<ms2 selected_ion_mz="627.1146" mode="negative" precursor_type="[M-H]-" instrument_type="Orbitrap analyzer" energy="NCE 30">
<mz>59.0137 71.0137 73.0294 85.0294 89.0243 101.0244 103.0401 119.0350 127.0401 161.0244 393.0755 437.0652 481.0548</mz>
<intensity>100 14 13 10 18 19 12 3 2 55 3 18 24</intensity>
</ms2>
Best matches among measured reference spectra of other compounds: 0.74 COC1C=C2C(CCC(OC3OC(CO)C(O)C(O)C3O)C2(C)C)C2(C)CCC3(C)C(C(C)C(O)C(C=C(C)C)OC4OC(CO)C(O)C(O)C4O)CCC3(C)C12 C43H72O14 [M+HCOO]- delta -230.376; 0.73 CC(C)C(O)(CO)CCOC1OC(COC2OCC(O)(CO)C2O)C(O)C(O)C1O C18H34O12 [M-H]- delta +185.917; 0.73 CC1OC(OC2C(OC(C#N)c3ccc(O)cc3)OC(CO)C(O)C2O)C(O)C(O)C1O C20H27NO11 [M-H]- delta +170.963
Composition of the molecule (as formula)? C33H24O13
Molecular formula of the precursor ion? C33H23O13-
Annotate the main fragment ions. 481.0548 C27H13O9-, 437.0652 C26H13O7-, 161.0244 C9H5O3-, 101.0244 C4H5O3-, 89.0243 C3H5O3-, 73.0294 C3H5O2-, 71.0137 C3H3O2-, 59.0137 C2H3O2-
Compound: Edgeworoside A
Any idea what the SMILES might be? CC1OC(Oc2ccc3ccc(=O)oc3c2-c2c(O)ccc3cc(Oc4ccc5ccc(=O)oc5c4)c(=O)oc23)C(O)C(O)C1O
